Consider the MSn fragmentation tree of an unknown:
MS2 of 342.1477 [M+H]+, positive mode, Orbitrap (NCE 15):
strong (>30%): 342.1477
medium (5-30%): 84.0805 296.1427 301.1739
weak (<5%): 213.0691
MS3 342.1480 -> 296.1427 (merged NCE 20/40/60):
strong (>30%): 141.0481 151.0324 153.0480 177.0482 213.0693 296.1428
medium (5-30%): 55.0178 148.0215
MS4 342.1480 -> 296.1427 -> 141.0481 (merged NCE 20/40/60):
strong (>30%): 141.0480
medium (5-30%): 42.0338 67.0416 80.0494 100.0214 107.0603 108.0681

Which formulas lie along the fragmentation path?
C15H24N3O4S+ -(CH2O2)-> C14H22N3O2S+ -(C8H13NO2)-> C6H9N2S+
Give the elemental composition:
C15H23N3O4S
Molecular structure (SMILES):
Cn1cc(S(=O)(=O)N2CCCCC2C(=O)O)c(C2CCCC2)n1
